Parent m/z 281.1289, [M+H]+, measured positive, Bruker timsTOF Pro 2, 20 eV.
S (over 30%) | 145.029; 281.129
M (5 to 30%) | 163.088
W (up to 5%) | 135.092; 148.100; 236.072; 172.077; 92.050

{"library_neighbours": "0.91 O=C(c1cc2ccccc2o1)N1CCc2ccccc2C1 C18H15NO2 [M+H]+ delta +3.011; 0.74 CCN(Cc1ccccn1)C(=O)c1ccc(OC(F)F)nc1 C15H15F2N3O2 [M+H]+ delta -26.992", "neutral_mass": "280.1212", "candidate_formulas": "C17H16N2O2 (+1.6 ppm), C9H20N4O4S (+3.9 ppm), C11H18F2N2O4 (-6.6 ppm); 23 CHNOPSFCl formulas within 10 ppm", "formula": "C17H16N2O2", "fragments": "163.088 C9H11N2O+, 145.029 C9H5O2+, 135.092 C8H11N2+", "groups": "amide, benzene ring, pyridine, furan", "smiles": "CCN(Cc1ccccn1)C(=O)c1coc2ccccc12"}
